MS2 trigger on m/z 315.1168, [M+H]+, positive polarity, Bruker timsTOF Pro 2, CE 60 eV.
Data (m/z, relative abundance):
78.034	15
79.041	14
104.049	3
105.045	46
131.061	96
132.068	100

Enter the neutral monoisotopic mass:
314.1089
Molecular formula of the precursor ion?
C17H19N2O2S+
Give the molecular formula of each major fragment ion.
132.068 C8H8N2+, 131.061 C8H7N2+
Composition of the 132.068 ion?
C8H8N2+
Which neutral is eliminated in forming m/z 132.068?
C9H11O2S
Candidate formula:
C17H18N2O2S
What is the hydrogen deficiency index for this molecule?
10
Which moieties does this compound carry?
sulfone; benzene ring; pyridine; imidazole
Please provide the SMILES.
c1c(CS(=O)(=O)c2ccc(C(C)C)cc2)nc2ccccn12
